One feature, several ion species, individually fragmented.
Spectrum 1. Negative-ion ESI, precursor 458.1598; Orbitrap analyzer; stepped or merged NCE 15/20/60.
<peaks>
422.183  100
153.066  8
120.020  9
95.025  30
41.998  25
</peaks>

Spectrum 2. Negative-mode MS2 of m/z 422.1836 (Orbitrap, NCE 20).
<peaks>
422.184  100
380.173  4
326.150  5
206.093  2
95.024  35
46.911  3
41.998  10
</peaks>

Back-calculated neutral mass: 423.1904 from 458.1598 as [M+Cl]-; 423.1909 from 422.1836 as [M-H]-.
formula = C22H25N5O4
fragments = from the [M+Cl]- precursor, 422.183 C22H24N5O4-; 153.066 C7H9N2O2-; 120.020 C5H2N3O-; 95.025 C4H3N2O-; 41.998 CNO-
smiles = CC(=O)N1CCC(NC(=O)C2CCCCN2C(=O)c2ccc(=O)[nH]n2)c2ccccc21
